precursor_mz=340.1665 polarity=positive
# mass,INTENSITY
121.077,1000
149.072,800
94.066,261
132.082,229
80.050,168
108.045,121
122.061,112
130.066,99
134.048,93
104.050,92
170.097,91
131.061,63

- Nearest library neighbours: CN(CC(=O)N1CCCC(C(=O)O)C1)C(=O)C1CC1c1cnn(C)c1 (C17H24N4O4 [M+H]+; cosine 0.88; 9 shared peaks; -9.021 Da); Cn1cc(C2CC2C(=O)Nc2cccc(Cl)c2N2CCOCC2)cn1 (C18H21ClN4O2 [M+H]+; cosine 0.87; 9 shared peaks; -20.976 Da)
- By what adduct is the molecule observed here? [M+H]+
- Identify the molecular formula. C19H21N3O3
- For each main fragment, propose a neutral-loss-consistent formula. 149.072 C8H9N2O+, 121.077 C7H9N2+, 94.066 C6H8N+
- Double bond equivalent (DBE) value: 11
- Canonical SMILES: Cn1cc(C2CC2C(=O)N2CCC(CC(=O)O)c3ccccc32)cn1
- Which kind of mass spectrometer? Bruker timsTOF Pro 2
- Energy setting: 40 eV
- CCS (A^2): 181.7
